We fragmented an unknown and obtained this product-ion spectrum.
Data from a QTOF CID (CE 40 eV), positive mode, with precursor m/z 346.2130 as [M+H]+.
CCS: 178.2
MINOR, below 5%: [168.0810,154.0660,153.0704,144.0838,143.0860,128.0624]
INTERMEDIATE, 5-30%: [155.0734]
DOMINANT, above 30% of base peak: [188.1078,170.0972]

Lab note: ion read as [M+H]+, so M = 346.2130 - 1.0073 = 345.2057 Da.
We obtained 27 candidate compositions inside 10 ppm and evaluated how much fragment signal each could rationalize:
C19H27N3O3 +1.4 ppm, 99%
C9H25F2N9O3 +2.6 ppm, 91%
C15H23N9O +9.2 ppm, 99%
Fragments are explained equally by C19H27N3O3 and C15H23N9O; identified formula C19H27N3O3 (+1.4 ppm, RDBE 8).
The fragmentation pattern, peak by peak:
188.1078 C12H14NO+, loss of C7H14N2O2
170.0972 C12H12N+, loss of C7H16N2O3
155.0734 C11H9N+, loss of C8H19N2O3
154.0660 C11H8N+, loss of C8H20N2O3
143.0860 C11H11+, loss of C8H17N3O3
Proposed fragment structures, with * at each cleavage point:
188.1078 *C(=O)c1cc(C)ccc1N1CCCC1
This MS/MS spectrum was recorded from Cc1ccc(N2CCCC2)c(C(=O)N2CCCC(O)(CC(N)=O)C2)c1, which has the formula C19H27N3O3.
